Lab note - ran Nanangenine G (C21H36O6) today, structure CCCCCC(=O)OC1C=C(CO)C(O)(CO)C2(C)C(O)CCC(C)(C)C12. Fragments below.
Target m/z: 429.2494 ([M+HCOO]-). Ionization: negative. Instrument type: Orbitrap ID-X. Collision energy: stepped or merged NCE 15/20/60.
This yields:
**dominant** 115.076
**intermediate** 383.241
**minor** 44.998
